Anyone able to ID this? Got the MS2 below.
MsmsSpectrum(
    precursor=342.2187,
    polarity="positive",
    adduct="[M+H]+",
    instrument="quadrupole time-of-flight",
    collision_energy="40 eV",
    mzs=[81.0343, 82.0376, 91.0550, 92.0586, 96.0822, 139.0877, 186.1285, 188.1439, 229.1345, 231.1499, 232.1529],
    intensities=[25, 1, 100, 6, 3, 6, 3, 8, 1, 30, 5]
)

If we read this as [M+H]+, the neutral should be 342.2187 - 1.0073 = 341.2114 Da.
How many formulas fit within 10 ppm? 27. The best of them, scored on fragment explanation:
C17H28FN3O3 -0.1 ppm, 77%
C20H27N3O2 +3.2 ppm, 95%
C17H31N3O2S -6.7 ppm, 77%
C13H24FN9O +7.7 ppm, 92%
The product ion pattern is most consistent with C20H27N3O2 (mass error +3.2 ppm, RDBE 9).
Sub-formulas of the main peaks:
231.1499 C14H19N2O+, loss of C6H9NO
188.1439 C13H18N+, loss of C7H10N2O2
139.0877 C7H11N2O+, loss of C13H17NO
91.0550 C7H7+, loss of C13H21N3O2; benzyl/tropylium
81.0343 C5H5O+, loss of C15H23N3O
So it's C1CN(Cc2ccccc2)CCC1CNC(=O)N(C)Cc1ccco1, which fits C20H27N3O2.
